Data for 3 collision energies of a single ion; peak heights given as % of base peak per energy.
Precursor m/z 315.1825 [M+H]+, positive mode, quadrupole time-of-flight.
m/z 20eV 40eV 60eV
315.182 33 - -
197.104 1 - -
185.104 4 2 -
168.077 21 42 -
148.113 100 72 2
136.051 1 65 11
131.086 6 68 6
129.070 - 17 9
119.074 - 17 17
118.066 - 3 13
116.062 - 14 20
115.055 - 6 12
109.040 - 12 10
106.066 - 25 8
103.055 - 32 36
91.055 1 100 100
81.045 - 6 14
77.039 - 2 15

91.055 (C7H7+) becomes the base peak at high energy, while 148.113 (C10H14N+) holds that role at low energy.
Question: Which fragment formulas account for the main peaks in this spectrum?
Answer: 168.077 C7H10N3O2+, 148.113 C10H14N+, 136.051 C6H6N3O+, 131.086 C10H11+, 129.070 C10H9+, 119.074 C8H9N+, 118.066 C8H8N+, 116.062 C9H8+
Question: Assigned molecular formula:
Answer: C17H22N4O2
Question: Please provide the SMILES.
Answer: COCCn1cc(NC(=O)NCC2(c3ccccc3)CC2)cn1
